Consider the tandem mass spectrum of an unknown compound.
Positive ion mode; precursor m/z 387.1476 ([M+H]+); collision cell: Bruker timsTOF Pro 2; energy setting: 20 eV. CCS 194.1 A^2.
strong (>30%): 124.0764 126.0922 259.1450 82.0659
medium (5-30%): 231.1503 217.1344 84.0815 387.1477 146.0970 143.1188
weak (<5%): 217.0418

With [M+H]+ as the ion type, we get M = 387.1476 - 1.0073 = 386.1403.
123 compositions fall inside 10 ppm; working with C21H23ClN2O3 (+1.6 ppm; RDBE 11).
Formulas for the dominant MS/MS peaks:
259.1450 C15H19N2O2+, loss of C6H5ClO
217.1344 C13H17N2O+, loss of C8H7ClO2
126.0922 C7H12NO+, loss of C14H12ClNO2
124.0764 C7H10NO+, loss of C14H14ClNO2
82.0659 C5H8N+, loss of C16H16ClNO3
It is N-(1-acetylpiperidin-4-yl)-2-(4-chlorophenoxy)-2-phenylacetamide, C21H23ClN2O3; SMILES string CC(=O)N1CCC(NC(=O)C(Oc2ccc(Cl)cc2)c2ccccc2)CC1.
